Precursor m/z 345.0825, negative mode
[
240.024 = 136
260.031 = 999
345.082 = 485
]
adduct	[M-H]-
candidate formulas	C16H15FN4O2S (-0.6 ppm), C13H25Cl2O4P (+8.7 ppm), C14H19ClN2O6 (-9.8 ppm); 100 CHNOPSFCl formulas within 10 ppm
formula	C16H15FN4O2S
fragments	260.031 C12H7FN3OS-; 240.024 C12H6N3OS-
smiles	CCCNC(=O)Cc1nc2c(-c3ccccc3F)nsc2c(=O)[nH]1
instrument	Bruker timsTOF Pro 2
collision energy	20 eV
ccs	181.6
